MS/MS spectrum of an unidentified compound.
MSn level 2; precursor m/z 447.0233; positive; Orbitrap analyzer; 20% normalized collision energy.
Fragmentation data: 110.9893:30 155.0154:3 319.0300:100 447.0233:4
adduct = [M+H]+
formula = C20H15ClN2O4S2
smiles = O=C(OCCN(C1=NS(=O)(=O)c2ccccc21)c1ccc(Cl)cc1)c1cccs1
